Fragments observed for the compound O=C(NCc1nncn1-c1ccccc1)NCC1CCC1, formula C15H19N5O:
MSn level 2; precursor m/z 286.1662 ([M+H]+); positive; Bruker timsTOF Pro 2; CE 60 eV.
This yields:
strong (30-100%)	146.072 [C8H8N3+], 131.061, 77.039 [C6H5+]
medium (5-30%)	158.072 [C9H8N3+], 119.061, 104.050, 91.054
weak (0-5%)	117.058, 92.050 [C6H6N+], 79.054 [C6H7+]
